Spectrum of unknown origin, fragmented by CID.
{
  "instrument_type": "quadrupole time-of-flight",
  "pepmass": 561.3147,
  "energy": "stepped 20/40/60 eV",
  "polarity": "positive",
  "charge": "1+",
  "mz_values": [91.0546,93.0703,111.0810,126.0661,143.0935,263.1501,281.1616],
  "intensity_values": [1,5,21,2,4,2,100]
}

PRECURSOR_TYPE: [2M+H]+. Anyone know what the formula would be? C13H20N4O3. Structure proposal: O=C(NCCCc1nc(=O)[nH][nH]1)C1OCC2CCCC21.
